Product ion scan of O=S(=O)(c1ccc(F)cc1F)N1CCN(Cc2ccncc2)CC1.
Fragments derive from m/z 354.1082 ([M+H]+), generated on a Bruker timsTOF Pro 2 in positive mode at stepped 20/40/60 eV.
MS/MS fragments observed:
strong (>30%): 80.049 [C5H6N+] 135.092 [C8H11N2+] 354.109 [C16H18F2N3O2S+]
medium (5-30%): 92.050 [C6H6N+] 97.076 [C5H9N2+] 177.127 275.066 [C11H13F2N2O2S+]
weak (<5%): 83.060 [C4H7N2+] 94.064 [C6H8N+] 106.065 [C7H8N+] 121.076 [C7H9N2+] 133.076 [C8H9N2+]
